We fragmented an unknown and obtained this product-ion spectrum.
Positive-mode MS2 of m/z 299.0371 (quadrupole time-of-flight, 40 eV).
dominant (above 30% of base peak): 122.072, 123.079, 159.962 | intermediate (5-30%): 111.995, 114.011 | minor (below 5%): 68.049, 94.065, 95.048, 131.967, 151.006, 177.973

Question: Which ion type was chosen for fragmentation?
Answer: [M+H]+
Question: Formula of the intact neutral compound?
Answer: C11H11ClN4O2S
Question: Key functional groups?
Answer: pyridine; aryl chloride
Question: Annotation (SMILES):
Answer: O=S(=O)(Cc1nc(C2CC2)n[nH]1)c1ccc(Cl)cn1
